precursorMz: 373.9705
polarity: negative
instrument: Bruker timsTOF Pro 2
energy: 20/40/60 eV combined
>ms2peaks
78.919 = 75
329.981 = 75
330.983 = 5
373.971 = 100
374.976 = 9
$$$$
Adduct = [M-H]-
Formula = C13H14BrNO5S
Fragments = 329.981 C12H13BrNO3S-, 78.919 Br-
Rdbe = 7
Smiles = CC1(NC(=O)c2cc(Br)cc(C(=O)O)c2)CCS(=O)(=O)C1
